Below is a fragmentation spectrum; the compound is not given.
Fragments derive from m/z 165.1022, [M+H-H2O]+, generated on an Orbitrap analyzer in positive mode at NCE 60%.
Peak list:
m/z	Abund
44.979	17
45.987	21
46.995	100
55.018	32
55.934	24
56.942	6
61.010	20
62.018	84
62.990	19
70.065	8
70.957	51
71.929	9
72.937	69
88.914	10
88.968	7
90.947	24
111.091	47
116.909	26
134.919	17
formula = C9H14N2O2
name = 3-(3,4,5-trimethyl-1H-pyrazol-1-yl)propanoic acid
smiles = Cc1nn(CCC(=O)O)c(C)c1C
